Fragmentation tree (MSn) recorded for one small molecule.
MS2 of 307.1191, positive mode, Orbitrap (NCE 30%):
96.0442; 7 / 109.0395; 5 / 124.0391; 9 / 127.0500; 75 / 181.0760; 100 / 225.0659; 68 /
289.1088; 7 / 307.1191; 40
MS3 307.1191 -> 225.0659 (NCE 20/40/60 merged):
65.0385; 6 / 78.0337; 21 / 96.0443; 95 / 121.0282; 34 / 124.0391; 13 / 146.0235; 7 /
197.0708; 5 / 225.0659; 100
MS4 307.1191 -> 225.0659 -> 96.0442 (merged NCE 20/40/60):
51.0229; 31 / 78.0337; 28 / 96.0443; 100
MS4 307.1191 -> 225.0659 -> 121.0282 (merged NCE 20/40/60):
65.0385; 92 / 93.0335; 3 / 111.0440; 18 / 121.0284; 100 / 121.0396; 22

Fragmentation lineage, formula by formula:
C17H15N4O2+ -(C4H6N2)-> C13H9N2O2+
Q: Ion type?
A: [M+H]+
Q: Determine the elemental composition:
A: C17H14N4O2
Q: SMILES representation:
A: Cn1ccnc1C(=O)c1ccc(NC(=O)c2ccccn2)cc1
